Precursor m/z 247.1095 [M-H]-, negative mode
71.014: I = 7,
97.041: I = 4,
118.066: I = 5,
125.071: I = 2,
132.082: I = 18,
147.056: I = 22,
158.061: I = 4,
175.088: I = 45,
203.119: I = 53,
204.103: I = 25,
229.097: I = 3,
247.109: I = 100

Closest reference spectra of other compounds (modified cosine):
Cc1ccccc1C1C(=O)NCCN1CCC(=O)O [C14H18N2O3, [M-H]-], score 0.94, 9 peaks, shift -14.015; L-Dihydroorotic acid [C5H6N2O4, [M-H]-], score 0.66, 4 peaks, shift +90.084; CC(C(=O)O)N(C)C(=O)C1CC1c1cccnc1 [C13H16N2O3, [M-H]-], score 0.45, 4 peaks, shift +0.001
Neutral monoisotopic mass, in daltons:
248.1161
Possible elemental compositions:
C10H17FN2O4 (-1.8 ppm), C13H16N2O3 (+2.8 ppm), C13H16F4 (-8.2 ppm); 11 CHNOPSFCl formulas within 10 ppm
Neutral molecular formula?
C13H16N2O3
Annotate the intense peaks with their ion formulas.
204.103 C12H14NO2-, 203.119 C12H15N2O-, 175.088 C10H11N2O-
What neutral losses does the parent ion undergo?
CHNO (isocyanic acid) to 204.103; CO2 (carbon dioxide) to 203.119
What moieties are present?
carboxylic acid; lactam; tertiary amine; benzene ring; piperazine
Inferred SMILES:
O=C(O)CCN1CCNC(=O)C1c1ccccc1
Instrument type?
Bruker timsTOF Pro 2
CE:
20/40/60 eV combined
Collision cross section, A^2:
162.5
